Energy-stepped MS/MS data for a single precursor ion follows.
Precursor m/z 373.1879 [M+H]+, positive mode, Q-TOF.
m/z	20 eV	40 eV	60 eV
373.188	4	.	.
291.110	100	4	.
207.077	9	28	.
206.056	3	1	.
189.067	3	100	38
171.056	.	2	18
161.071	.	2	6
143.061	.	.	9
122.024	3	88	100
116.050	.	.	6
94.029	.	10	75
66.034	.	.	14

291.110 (C13H15N4O4+) rules the low-energy spectrum, and 122.024 (C6H4NO2+) rules the high-energy one.
Peak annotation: 291.110 C13H15N4O4+; 207.077 C10H11N2O3+; 189.067 C10H9N2O2+; 171.056 C10H7N2O+; 122.024 C6H4NO2+; 94.029 C5H4NO+; 66.034 C4H4N+. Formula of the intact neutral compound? C19H24N4O4. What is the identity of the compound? (3R,5R)-1-[2-(cyclohexyloxy)pyridine-4-carbonyl]-5-(5-methyl-1,3,4-oxadiazol-2-yl)pyrrolidin-3-ol. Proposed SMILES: Cc1nnc(C2CC(O)CN2C(=O)c2ccnc(OC3CCCCC3)c2)o1.
